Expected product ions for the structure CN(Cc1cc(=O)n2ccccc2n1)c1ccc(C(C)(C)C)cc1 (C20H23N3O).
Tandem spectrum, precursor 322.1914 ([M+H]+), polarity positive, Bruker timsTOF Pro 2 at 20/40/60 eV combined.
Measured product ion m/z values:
dominant [over 30%]: m/z 148.1133,322.1922
intermediate [5 to 30%]: m/z 120.0815,131.0616,133.0887,159.0562,163.1365,176.1444,228.1388,266.1299
minor [up to 5%]: m/z 107.0743,108.0817,146.0973,172.0769,304.1819
CCS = 185.9
